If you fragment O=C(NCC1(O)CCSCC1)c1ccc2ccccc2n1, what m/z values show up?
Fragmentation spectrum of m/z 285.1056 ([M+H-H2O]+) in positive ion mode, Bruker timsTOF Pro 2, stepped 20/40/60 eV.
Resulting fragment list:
M/Z	rel_int	assignment
77.0363	141
79.0538	538	C6H7+
80.0625	51	C6H8+
85.0102	52	C4H5S+
101.0377	46
101.0407	63	C5H9S+
113.0418	973	C6H9S+
115.0478	52
128.0493	999	C9H6N+
151.0874	49
156.0444	48	C10H6NO+
173.0724	107	C10H9N2O+
